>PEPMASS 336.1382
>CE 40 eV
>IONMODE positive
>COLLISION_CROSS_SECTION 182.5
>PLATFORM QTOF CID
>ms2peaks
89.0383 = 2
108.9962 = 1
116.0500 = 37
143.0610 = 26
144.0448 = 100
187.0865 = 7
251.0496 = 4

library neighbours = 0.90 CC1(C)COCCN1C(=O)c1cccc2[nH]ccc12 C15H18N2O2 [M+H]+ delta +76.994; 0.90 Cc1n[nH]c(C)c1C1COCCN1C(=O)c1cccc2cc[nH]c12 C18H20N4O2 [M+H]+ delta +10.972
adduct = [M+H]+
neutral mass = 335.1304
formula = C16H21N3O3S
precursor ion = C16H22N3O3S+
fragments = 144.0448 C9H6NO+, 143.0610 C9H7N2+, 116.0500 C8H6N+
smiles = c1(C(=O)NCCS(=O)(=O)NCC2CCC2)cccc2cc[nH]c12
